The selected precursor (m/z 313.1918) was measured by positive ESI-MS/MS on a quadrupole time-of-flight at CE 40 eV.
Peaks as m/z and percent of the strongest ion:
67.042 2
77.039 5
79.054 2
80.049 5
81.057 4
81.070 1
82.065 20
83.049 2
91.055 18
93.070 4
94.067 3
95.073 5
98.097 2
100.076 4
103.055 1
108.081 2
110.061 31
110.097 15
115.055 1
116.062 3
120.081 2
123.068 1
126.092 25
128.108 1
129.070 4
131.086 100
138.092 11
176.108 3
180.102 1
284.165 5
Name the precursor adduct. [M+H]+. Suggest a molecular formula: C19H24N2O2. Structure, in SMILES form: C1c2ccccc2CCC1C(=O)NCc1c(CC)noc1CC.
